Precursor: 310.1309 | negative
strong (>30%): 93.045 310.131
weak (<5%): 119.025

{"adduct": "[M-H]-", "candidate_formulas": "C16H17N5O2 (-0.2 ppm), C13H21ClF3N3 (+1.8 ppm), C13H23F2NO3S (+4.8 ppm); 14 CHNOPSFCl formulas within 5 ppm", "formula": "C16H17N5O2", "smiles": "CC(C)n1nc(-c2ccco2)cc1NC(=O)Cc1cncnc1", "name": "N-[3-(furan-2-yl)-1-(propan-2-yl)-1H-pyrazol-5-yl]-2-(pyrimidin-5-yl)acetamide", "instrument": "Orbitrap ID-X", "collision_energy": "NCE 20"}
